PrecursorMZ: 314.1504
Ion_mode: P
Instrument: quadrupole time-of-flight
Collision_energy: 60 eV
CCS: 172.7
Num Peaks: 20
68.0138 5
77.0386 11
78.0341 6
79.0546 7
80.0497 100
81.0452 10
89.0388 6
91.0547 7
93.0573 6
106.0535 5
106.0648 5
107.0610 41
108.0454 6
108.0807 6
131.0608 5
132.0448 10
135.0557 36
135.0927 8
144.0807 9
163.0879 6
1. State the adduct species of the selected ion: [M+H]+
2. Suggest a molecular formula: C17H19N3O3
3. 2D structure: CCn1cc(C(=O)Nc2cccc(CC(=O)O)c2)c(C2CC2)n1
